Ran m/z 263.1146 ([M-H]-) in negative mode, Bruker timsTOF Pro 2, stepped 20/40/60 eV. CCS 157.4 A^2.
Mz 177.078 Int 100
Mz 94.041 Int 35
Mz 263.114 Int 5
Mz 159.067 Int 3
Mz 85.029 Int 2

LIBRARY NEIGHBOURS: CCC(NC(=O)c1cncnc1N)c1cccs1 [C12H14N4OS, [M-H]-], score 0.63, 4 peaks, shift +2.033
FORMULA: C12H16N4O3
SMILES: C(C)(CN(C(=O)c1nccnc1N)C1CC1)C(=O)O
